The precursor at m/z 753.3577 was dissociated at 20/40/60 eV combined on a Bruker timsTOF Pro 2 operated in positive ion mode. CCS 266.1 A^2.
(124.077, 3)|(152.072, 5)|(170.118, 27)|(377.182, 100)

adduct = [2M+H]+
formula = C18H24N4O5
smiles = CCOC(=O)C1CCCN(CC(=O)Nc2cc(C(N)=O)cc(C(N)=O)c2)C1
